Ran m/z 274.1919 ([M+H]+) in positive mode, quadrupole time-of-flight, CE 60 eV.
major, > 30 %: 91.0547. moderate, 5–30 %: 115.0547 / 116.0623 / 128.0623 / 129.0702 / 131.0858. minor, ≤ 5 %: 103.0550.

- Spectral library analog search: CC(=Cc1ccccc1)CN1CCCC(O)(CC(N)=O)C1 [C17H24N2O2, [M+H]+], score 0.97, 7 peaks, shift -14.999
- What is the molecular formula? C16H23N3O
- Top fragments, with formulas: 131.0858 C10H11+; 129.0702 C10H9+; 128.0623 C10H8+; 116.0623 C9H8+; 115.0547 C9H7+; 91.0547 C7H7+
- Which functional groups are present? tertiary amine; urea; benzene ring
- Inferred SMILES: CC(=Cc1ccccc1)CN1CCCN(C(N)=O)CC1
